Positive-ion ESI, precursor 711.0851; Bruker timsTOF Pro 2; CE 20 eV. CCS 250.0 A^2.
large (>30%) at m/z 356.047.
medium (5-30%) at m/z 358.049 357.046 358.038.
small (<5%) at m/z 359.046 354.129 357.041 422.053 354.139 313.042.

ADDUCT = [2M+H]+
FORMULA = C14H14ClN3O4S
